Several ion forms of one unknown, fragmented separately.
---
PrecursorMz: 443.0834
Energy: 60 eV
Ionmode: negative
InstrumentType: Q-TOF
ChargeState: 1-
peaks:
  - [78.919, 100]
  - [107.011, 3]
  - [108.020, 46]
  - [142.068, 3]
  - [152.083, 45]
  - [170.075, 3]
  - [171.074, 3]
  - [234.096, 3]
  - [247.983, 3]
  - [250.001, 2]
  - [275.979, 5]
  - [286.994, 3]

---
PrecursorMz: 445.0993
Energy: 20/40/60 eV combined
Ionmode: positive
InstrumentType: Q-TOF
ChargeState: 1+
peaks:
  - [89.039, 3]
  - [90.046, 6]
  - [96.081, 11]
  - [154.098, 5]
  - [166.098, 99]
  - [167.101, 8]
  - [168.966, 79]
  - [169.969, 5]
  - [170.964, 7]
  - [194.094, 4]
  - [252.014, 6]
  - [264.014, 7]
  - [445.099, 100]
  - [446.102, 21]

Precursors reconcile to 444.0907 from 443.0834 as [M-H]-, 444.0920 from 445.0993 as [M+H]+.
formula: C19H21BrN6O2
fragments: from the [M-H]- precursor, 275.979 C11H7BrN3O-, 152.083 C7H10N3O-, 108.020 C4H2N3O-, 78.919 Br-
smiles: O=C(Cn1nc2n(c1=O)CCCCC2)Nc1ccnn1Cc1cccc(Br)c1
